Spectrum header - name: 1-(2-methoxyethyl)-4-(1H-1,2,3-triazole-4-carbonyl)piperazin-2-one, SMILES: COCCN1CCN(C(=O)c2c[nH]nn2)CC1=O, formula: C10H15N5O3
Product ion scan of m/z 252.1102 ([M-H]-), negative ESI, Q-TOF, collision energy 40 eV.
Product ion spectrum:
> (65.9992,26)
> (68.0259,25)
> (82.0305,100)
> (95.0126,21)
> (151.0625,48)
> (157.0617,77)
> (157.0975,21)
> (169.0733,79)
